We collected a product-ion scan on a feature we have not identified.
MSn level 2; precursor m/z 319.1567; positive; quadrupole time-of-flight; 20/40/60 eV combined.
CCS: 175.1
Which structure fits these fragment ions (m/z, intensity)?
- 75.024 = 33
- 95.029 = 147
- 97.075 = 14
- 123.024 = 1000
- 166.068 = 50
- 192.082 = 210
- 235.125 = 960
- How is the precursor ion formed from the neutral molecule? [M+H]+
- So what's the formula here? C16H19FN4O2
- Predicted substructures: amide, tertiary amine, benzene ring, piperazine, aryl fluoride
- Annotated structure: Cc1noc(C(C)N2CCN(C(=O)c3ccccc3F)CC2)n1
- Can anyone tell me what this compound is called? 1-(2-fluorobenzoyl)-4-[1-(3-methyl-1,2,4-oxadiazol-5-yl)ethyl]piperazine
